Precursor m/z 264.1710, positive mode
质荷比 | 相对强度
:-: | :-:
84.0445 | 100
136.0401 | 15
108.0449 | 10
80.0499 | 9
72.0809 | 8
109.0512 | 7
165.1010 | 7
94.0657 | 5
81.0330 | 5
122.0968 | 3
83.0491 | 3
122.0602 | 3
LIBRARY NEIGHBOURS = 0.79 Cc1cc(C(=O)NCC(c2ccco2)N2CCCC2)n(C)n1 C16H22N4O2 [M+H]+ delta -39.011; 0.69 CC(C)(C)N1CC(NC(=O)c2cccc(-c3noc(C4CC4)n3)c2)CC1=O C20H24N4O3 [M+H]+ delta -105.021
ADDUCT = [M+H]+
FORMULA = C14H21N3O2
GROUPS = tertiary amine, urea, pyrrolidine, furan
SMILES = O=C(NCC(c1ccco1)N1CCCC1)N1CCC1
INSTRUMENT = Bruker timsTOF Pro 2
COLLISION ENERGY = 40 eV
CCS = 159.8
